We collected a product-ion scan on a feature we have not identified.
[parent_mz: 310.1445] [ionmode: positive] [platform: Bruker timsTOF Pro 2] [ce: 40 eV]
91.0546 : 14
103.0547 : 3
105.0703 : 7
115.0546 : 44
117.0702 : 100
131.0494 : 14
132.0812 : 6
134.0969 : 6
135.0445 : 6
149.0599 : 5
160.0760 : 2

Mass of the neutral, [M+H]+ basis: 310.1445 - 1.0073 = 309.1372 Da
30 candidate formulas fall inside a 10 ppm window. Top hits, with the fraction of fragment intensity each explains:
C16H20FNO4 -1.3 ppm, 100%
C19H19NO3 +2.4 ppm, 100%
C13H20N5O2P +5.7 ppm, 100%
C12H16FN7O2 +7.4 ppm, 100%
Candidate C19H19NO3 preferred (+2.4 ppm, RDBE 11); candidates such as C16H20FNO4 achieve the same coverage only with more heteroatom kinds.
Product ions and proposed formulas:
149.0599 C9H9O2+, loss of C10H11NO
135.0445 C8H7O2+, loss of C11H13NO
134.0969 C9H12N+, loss of C10H8O3
132.0812 C9H10N+, loss of C10H10O3
131.0494 C9H7O+, loss of C10H13NO2
117.0702 C9H9+, loss of C10H11NO3
115.0546 C9H7+, loss of C10H13NO3
105.0703 C8H9+, loss of C11H11NO3
91.0546 C7H7+, loss of C12H13NO3; benzyl/tropylium
Rough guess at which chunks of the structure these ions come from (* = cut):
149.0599 *CCc1ccc(C(=O)O)cc1
135.0445 *Cc1ccc(C(=O)O)cc1
134.0969 *N1Cc2ccccc2C1C
132.0812 *N1Cc2ccccc2C1C
Confirmed: CC1c2ccccc2CN1C(=O)CCc1ccc(C(=O)O)cc1 (C19H19NO3).
